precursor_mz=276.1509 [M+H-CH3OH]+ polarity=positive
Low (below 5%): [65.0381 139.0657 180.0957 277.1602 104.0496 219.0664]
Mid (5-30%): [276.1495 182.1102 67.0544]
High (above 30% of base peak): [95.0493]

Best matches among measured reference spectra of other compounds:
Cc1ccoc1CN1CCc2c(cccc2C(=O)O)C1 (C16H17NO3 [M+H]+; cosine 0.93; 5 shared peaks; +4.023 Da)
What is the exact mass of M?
307.1696
Candidate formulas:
C16H22FN3O2 (+0.8 ppm), C11H23ClFN7 (+3.5 ppm), C14H27FNO3P (-4.6 ppm), C9H19F2N9O (+5.8 ppm), C11H25N5O3S (+6.6 ppm); 15 CHNOPSFCl formulas within 10 ppm
Which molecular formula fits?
C16H22FN3O2
State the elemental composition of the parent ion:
C15H19FN3O+
Groups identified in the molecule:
amide; methoxy; pyridine; piperazine; aryl fluoride
Identify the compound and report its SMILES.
COC1(C(=O)N2CCN(c3ccc(F)cn3)CC2)CCCC1
Q: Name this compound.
1-(5-fluoropyridin-2-yl)-4-(1-methoxycyclopentanecarbonyl)piperazine
Instrument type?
Bruker timsTOF Pro 2
Collision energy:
stepped 20/40/60 eV
Collision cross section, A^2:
159.1
